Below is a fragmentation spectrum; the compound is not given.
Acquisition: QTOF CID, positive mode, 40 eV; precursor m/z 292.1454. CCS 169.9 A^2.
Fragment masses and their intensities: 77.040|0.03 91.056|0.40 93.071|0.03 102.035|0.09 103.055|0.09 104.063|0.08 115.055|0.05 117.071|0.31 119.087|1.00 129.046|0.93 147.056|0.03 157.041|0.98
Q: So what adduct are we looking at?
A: [M+H]+
Q: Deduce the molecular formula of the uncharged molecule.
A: C18H17N3O
Q: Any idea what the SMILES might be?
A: Cc1ccc(CCNC(=O)c2ccc3nccnc3c2)cc1
